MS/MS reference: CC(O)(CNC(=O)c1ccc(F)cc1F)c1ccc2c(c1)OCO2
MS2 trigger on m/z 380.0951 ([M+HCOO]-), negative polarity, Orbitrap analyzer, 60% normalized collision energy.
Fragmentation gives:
44.998[1.00] <CHO2->
41.998[0.60] <CNO->
113.020[0.56] <C6H3F2->
150.035[0.26]
93.014[0.22] <C6H2F->
111.024[0.10]
91.018[0.07] <C6H3O->
192.046[0.06]
